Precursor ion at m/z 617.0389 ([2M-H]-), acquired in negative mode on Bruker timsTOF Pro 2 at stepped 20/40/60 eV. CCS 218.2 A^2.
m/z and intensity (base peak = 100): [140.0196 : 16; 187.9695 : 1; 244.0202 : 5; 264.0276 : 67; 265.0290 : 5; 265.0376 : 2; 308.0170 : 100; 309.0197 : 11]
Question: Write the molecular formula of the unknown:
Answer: C11H13ClFNO4S
